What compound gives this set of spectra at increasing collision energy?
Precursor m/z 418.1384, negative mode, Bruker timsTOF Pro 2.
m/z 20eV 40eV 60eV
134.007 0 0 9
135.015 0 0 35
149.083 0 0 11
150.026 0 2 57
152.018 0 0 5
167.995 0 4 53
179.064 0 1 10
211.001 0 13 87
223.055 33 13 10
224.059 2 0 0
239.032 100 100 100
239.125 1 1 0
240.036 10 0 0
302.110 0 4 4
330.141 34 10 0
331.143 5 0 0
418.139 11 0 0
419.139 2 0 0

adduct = [M-H]-
formula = C19H25N5O2S2
smiles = CCn1c(SC(C)C(=O)Nc2ccnn2C(C)C)nc2sc(C)c(C)c2c1=O
